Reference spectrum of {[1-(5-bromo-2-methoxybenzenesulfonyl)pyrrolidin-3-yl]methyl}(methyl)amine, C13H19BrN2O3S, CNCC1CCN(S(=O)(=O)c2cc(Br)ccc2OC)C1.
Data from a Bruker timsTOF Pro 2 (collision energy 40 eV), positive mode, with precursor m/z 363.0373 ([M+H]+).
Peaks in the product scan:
Strong [30-100%]: [154.949 [C6H4Br+] 156.965 [C6H6Br+] 184.961 [C7H6BrO+] 248.922 [C7H6BrO3S+]]
Medium [5-30%]: [78.048 [C6H6+] 83.073 [C5H9N+] 106.042 [C7H6O+] 363.040 [C13H20BrN2O3S+]]
